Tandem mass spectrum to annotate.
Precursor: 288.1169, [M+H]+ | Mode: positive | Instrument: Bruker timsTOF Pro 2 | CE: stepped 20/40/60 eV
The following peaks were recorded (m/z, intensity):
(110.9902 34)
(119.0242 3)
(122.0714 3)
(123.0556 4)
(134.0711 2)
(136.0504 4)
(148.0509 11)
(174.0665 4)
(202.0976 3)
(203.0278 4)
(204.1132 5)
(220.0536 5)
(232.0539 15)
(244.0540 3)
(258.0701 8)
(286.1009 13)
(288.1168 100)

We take [M+H]+, so the intact neutral weighs 288.1169 - 1.0073 = 287.1096 Da.
Formula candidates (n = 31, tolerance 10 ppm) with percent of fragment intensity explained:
C7H19ClFN7S +0.4 ppm, 48%
C15H17N3OS +1.4 ppm, 94%
C12H18FN3O2S -2.6 ppm, 53%
Fragment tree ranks C15H17N3OS first (+1.4 ppm, RDBE 9).
What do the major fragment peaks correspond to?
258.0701 C13H12N3OS+, loss of C2H6
232.0539 C11H10N3OS+, loss of C4H8
220.0536 C10H10N3OS+, loss of C5H8
204.1132 C11H14N3O+, loss of C4H4S
203.0278 C10H7N2OS+, loss of piperidine (C5H11N)
148.0509 C7H6N3O+, loss of C8H12S
136.0504 C6H6N3O+, loss of C9H12S
123.0556 C6H7N2O+, loss of C9H11NS
110.9902 C5H3OS+, loss of C10H15N3
All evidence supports C15H17N3OS with the connectivity c1csc(C(=O)Nc2ccc(N3CCCCC3)nc2)c1.
